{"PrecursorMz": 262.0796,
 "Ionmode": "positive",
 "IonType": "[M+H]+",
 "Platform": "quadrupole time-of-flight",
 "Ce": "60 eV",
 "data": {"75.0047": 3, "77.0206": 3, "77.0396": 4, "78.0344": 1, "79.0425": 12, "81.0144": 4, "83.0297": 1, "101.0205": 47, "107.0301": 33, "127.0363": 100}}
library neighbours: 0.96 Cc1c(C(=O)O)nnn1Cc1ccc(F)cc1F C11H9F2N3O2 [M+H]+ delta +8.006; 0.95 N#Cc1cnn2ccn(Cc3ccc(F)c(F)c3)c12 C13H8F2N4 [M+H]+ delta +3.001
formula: C13H9F2N3O
precursor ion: C13H10F2N3O+
fragments: 127.0363 C7H5F2+
groups: benzene ring, pyridine, aryl fluoride
smiles: O=c1n(Cc2cc(F)cc(F)c2)nc2ccccn12
name: 2-[(3,5-difluorophenyl)methyl]-2H,3H-[1,2,4]triazolo[4,3-a]pyridin-3-one
